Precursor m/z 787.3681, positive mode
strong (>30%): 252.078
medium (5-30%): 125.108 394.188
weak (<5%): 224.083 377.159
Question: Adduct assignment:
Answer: [2M+H]+
Question: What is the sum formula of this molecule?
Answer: C21H23N5O3
Question: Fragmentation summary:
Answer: 394.188 C21H24N5O3+, 252.078 C14H10N3O2+, 125.108 C7H13N2+
Question: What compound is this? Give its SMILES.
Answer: Cn1c(=O)[nH]c2ncc(-c3cccc(C(=O)N4CCCC(CC(N)=O)C4)c3)cc21
Question: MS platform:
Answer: Bruker timsTOF Pro 2
Question: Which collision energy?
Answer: 60 eV
Question: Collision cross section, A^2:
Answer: 276.7
